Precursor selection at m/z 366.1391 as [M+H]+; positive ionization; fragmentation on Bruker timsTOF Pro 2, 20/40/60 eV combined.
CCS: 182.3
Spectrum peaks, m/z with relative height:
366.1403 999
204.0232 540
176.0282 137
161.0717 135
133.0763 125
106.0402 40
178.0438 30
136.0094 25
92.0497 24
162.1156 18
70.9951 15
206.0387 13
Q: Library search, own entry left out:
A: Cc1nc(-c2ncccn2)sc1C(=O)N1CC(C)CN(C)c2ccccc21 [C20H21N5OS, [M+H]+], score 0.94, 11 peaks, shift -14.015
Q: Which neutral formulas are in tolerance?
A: C16H26ClFNO3P (-1.3 ppm), C19H19N5OS (+2.2 ppm), C21H20ClN3O (+6.4 ppm), C17H29Cl2NOS (-7.9 ppm); 89 CHNOPSFCl formulas within 10 ppm
Q: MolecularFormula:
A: C19H19N5OS
Q: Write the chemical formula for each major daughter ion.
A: 204.0232 C9H6N3OS+; 176.0282 C8H6N3S+; 161.0717 C9H9N2O+
Q: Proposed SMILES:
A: Cc1nc(-c2ncccn2)sc1C(=O)N1CCCN(C)c2ccccc21
